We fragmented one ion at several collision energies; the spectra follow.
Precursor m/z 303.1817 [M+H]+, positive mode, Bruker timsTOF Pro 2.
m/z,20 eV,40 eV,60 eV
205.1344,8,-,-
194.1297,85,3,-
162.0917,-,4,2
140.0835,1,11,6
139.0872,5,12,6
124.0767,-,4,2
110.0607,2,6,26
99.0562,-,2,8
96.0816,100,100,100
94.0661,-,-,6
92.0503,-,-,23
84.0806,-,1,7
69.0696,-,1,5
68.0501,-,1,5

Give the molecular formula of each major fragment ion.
194.1297 C10H16N3O+, 140.0835 C6H10N3O+, 139.0872 C7H11N2O+, 110.0607 C6H8NO+, 96.0816 C6H10N+, 92.0503 C6H6N+
So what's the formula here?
C16H22N4O2
Report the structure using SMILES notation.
CCc1nnc(CN2CCC(Oc3cccc(C)n3)CC2)o1
Compound:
2-({1-[(5-ethyl-1,3,4-oxadiazol-2-yl)methyl]piperidin-4-yl}oxy)-6-methylpyridine
